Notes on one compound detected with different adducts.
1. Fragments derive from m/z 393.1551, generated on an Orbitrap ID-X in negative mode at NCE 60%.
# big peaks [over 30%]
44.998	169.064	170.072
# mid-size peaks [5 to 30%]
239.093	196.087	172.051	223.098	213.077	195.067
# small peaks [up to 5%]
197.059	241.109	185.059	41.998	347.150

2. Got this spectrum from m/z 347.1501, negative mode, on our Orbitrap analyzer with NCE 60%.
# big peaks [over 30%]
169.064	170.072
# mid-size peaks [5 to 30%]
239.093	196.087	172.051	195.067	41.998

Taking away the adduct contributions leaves 348.1569 from 393.1551 as [M+HCOO]-, 348.1574 from 347.1501 as [M-H]-.
FORMULA	C20H20N4O2
FRAGMENTS	from the [M+HCOO]- precursor, 239.093 C13H11N4O-; 213.077 C11H9N4O-; 197.059 C11H7N3O-; 170.072 C10H8N3-; 169.064 C10H7N3-
SMILES	CC(NC(=O)c1ccc(Nc2ncccn2)cc1)C(O)c1ccccc1
